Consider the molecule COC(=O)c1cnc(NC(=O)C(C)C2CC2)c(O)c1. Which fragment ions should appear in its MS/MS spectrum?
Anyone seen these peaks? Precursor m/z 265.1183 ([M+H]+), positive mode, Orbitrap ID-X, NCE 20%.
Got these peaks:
195.0401/100
169.0609/60
265.1185/47
69.0698/12
97.0648/7
247.1081/3
209.0923/2
